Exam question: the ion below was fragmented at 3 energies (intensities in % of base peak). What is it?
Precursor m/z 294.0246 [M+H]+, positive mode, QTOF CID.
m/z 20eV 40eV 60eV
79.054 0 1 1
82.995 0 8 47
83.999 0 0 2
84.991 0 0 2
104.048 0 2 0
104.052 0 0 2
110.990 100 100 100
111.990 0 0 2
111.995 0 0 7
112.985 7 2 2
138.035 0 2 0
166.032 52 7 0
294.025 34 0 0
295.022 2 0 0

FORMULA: C13H11NO3S2
SMILES: O=C(Nc1sc2c(c1C(=O)O)CCC2)c1ccsc1
